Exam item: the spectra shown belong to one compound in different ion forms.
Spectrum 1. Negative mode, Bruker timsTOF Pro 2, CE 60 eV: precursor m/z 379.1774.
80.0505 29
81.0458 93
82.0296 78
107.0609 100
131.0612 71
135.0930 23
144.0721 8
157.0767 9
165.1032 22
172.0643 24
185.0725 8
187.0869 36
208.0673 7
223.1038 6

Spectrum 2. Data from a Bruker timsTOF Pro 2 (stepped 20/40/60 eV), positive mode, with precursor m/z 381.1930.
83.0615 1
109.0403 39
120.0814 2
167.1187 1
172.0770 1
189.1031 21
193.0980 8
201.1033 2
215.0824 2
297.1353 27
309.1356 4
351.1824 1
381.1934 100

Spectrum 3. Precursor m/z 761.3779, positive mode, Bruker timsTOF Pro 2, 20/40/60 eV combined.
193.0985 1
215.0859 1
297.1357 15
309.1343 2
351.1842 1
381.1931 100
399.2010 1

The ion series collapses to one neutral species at 380.1847 from 379.1774 as [M-H]-, 380.1857 from 381.1930 as [M+H]+, 380.1853 from 761.3779 as [2M+H]+.
Best-fit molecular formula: C21H24N4O3
Exercise: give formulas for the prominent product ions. from the [2M+H]+ precursor, 381.1931 C21H25N4O3+, 297.1357 C16H17N4O2+
Give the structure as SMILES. Cc1coc(-c2ccc(C)c(NC(=O)c3cnn(C4CCOCC4)c3C)c2)n1
Record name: 5-methyl-N-[2-methyl-5-(4-methyl-1,3-oxazol-2-yl)phenyl]-1-(oxan-4-yl)-1H-pyrazole-4-carboxamide
